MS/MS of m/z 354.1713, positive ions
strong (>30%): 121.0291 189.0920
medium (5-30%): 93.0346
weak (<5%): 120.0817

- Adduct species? [M+H]+
- Neutral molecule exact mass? 353.1627
- Which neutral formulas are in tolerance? C21H23NO4 (+3.7 ppm), C18H27NO4S (-5.8 ppm), C16H23F4NO3 (+7.4 ppm); 50 CHNOPSFCl formulas within 10 ppm
- What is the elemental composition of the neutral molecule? C21H23NO4
- For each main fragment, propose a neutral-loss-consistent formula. 189.0920 C12H13O2+, 121.0291 C7H5O2+, 93.0346 C6H5O+
- Sum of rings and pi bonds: 11
- Assigned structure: O=C(NC(Cc1ccccc1)C(=O)O)c1cccc(OC2CCCC2)c1
- MS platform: Bruker timsTOF Pro 2
- Energy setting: 40 eV
- CCS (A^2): 188.0
